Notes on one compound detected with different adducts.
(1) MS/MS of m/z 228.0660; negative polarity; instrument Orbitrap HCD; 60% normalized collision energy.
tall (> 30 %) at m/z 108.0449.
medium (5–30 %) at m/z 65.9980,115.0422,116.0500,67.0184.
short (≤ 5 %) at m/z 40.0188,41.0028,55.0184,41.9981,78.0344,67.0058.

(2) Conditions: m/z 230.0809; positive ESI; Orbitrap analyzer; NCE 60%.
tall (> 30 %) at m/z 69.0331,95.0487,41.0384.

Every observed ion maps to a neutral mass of 229.0733 from 228.0660 as [M-H]-, 229.0736 from 230.0809 as [M+H]+.
1. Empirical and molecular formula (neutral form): C13H11NO3
2. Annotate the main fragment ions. from the [M+H]+ precursor, 41.0384 C3H5+
3. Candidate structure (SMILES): O=C(O)c1c(-c2ccccc2)noc1C1CC1
